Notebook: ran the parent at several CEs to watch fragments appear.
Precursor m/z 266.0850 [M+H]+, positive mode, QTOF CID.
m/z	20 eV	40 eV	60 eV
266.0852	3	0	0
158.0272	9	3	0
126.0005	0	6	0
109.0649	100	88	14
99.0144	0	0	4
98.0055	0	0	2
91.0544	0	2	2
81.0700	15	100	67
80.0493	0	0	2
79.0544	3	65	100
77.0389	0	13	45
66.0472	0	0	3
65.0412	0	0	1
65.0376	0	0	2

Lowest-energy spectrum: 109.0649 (C7H9O+) on top. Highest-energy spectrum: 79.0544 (C6H7+) on top.
{"formula": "C13H15NO3S", "smiles": "s1cc(C(=O)OC)cc1NC(=O)C1C2CCCC21", "name": "methyl 5-{bicyclo[3.1.0]hexane-6-amido}thiophene-3-carboxylate"}
